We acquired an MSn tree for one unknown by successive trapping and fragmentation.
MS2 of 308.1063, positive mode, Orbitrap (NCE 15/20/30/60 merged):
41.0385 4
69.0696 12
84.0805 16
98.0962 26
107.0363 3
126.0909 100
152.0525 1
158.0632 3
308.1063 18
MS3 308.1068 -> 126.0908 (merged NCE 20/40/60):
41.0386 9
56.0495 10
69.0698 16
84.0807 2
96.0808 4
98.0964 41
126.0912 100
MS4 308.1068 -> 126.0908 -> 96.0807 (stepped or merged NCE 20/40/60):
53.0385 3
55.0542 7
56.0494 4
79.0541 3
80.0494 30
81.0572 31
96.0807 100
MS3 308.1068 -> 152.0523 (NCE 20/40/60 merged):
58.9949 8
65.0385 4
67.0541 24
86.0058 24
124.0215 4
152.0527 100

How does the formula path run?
C14H18N3O3S+ -(C7H6N2O2S)-> C7H12NO+ -(CH2O)-> C6H10N+
Question: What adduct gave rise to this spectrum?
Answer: [M+H]+
Question: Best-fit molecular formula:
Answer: C14H17N3O3S
Question: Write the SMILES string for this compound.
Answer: c1coc(C)c1-c1nnc(SCC2CCCN(C)C2=O)o1
